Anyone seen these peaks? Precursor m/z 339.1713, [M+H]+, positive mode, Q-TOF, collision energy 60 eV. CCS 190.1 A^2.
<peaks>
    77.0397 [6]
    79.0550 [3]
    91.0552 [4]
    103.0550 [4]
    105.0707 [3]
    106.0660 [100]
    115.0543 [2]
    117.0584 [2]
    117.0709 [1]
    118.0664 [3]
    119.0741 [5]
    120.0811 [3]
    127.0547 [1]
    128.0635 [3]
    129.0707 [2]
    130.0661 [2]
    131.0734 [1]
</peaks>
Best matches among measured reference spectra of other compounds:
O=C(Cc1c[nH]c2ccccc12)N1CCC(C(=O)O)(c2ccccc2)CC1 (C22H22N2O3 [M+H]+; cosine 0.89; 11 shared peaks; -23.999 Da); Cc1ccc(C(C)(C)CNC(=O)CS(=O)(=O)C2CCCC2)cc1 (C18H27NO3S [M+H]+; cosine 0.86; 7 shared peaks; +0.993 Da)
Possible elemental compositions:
C12H24ClFN6O2 (+2.1 ppm), C20H22N2O3 (+2.9 ppm), C15H23ClN6O (+5.4 ppm), C15H22F4N2O2 (+6.8 ppm); 45 CHNOPSFCl formulas within 10 ppm
So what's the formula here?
C20H22N2O3
Which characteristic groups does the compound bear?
amide, benzene ring, morpholine
Proper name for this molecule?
N-{4-[2-oxo-2-(2-phenylmorpholin-4-yl)ethyl]phenyl}acetamide
Molecular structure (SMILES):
CC(=O)Nc1ccc(CC(=O)N2CCOC(c3ccccc3)C2)cc1
